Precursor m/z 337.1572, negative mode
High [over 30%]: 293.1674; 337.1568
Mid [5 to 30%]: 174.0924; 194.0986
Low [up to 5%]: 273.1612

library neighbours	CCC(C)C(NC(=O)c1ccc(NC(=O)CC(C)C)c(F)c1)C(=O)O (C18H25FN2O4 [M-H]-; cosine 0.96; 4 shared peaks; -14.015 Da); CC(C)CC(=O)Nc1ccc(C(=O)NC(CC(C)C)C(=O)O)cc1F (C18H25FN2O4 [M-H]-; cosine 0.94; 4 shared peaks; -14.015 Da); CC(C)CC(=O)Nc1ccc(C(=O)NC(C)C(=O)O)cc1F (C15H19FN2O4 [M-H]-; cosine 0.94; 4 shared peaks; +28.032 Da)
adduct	[M-H]-
formula	C17H23FN2O4
precursor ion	C17H22FN2O4-
fragments	293.1674 C16H22FN2O2-; 273.1612 C16H21N2O2-; 194.0986 C11H13FNO-; 174.0924 C11H12NO-
neutral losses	CO2 (carbon dioxide) to 293.1674
rdbe	7
smiles	CC(C)CC(=O)Nc1ccc(C(=O)NC(C(=O)O)C(C)C)cc1F
instrument	Bruker timsTOF Pro 2
collision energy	20 eV
ccs	194.3
